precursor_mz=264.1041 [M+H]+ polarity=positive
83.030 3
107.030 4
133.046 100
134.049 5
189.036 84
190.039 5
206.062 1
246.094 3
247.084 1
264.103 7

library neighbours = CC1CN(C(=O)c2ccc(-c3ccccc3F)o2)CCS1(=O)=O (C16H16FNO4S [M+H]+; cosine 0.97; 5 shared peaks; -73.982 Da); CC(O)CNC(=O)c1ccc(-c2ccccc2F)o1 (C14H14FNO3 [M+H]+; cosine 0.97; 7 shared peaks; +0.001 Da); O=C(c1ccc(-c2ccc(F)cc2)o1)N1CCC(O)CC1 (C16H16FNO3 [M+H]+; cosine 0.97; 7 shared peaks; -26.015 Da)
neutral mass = 263.0958
candidate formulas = C9H17F4NOS (+0.5 ppm), C14H14FNO3 (+4.0 ppm), C11H19Cl2N3 (+4.6 ppm), C10H13N7S (+5.7 ppm); 20 CHNOPSFCl formulas within 10 ppm
formula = C14H14FNO3
fragments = 246.094 C14H13FNO2+, 189.036 C11H6FO2+, 133.046 C9H6F+
rdbe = 8
groups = amide, alcohol, benzene ring, furan, aryl fluoride
smiles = CC(CO)NC(=O)c1ccc(-c2ccccc2F)o1
instrument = Bruker timsTOF Pro 2
collision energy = stepped 20/40/60 eV
